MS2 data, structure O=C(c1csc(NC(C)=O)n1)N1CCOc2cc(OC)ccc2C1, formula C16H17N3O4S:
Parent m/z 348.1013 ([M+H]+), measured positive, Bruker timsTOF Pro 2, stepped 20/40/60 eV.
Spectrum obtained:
[
• 126.013/0.22 [C4H4N3S+]
• 126.997/0.20 [C4H3N2OS+]
• 168.024/0.03 [C6H6N3OS+]
• 169.008/0.04 [C6H5N2O2S+]
• 170.039/0.48 [C6H8N3OS+]
• 212.050/1.00
]
Collision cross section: 179.8
